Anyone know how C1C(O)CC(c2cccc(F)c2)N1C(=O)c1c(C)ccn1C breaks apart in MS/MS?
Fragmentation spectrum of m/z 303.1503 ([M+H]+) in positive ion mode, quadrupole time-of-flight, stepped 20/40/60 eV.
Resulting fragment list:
high [30-100%] at m/z 122.0607 147.0609 [C10H8F+] 303.1510 [C17H20FN2O2+].
mid [5-30%] at m/z 77.0395 86.0245 [C3H4NO2+] 94.0660 103.0550 127.0549 146.0533 [C10H7F+] 190.0668 [C11H9FNO+] 208.0775 [C11H11FNO2+].
low [0-5%] at m/z 93.0584.
